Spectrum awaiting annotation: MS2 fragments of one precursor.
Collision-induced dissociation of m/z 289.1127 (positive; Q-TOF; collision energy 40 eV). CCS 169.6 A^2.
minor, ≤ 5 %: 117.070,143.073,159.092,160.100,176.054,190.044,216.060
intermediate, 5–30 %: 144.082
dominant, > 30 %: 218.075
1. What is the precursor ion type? [M+H]+
2. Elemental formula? C14H16N4OS
3. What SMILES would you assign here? NC(=O)CCSc1n[nH]c(-c2ccc3c(c2)CCC3)n1
